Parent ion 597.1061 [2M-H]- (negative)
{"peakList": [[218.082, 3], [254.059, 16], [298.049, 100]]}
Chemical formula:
C13H14ClNO5
Major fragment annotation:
298.049 C13H13ClNO5-, 254.059 C12H13ClNO3-
Structure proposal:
O=C(O)CC1CN(C(=O)c2cc(O)ccc2Cl)CCO1
Instrument:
Bruker timsTOF Pro 2
CE:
40 eV
Collision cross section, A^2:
223.6
